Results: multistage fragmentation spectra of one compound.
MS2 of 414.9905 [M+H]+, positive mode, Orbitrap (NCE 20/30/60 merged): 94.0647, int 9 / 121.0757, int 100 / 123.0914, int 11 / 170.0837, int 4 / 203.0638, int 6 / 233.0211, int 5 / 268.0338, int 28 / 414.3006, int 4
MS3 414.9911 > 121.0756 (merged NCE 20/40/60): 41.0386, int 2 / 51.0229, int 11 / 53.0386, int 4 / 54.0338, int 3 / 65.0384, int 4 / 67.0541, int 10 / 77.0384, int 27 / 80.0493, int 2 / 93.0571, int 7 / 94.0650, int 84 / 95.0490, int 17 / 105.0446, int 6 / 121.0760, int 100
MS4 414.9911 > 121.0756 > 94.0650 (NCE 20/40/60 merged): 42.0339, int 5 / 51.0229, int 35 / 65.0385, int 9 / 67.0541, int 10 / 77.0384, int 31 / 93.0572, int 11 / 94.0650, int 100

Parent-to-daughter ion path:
C15H15N2O4S4+ -(C8H6O4S4)-> C7H9N2+ -(CHN)-> C6H8N+
What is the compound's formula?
C15H14N2O4S4
What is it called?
N-{2-methyl-6-[(2-thienylsulfonyl)amino]phenyl}-2-thiophenesulfonamide
Write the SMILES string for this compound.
O=S(=O)(Nc1c(C)cccc1NS(=O)(=O)c1cccs1)c1cccs1
